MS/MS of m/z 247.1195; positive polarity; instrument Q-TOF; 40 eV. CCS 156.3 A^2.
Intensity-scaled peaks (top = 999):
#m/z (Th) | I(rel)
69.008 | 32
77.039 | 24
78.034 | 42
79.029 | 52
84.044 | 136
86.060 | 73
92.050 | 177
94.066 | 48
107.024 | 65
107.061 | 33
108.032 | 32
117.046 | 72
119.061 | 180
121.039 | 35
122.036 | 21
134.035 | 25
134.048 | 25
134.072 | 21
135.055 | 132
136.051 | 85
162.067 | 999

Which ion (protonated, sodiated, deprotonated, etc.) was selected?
[M+H-CH3OH]+
Identify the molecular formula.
C13H18N4O3
Predicted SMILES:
COC1CN(C(=O)Nc2ccc(C3CC3)nn2)CCO1
